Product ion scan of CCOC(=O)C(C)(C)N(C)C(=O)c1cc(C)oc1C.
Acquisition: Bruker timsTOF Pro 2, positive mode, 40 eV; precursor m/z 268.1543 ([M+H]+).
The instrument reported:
<pre>
206.155/6
135.118/21
123.045/100
95.049/3
81.034/12
</pre>
Collision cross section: 159.9
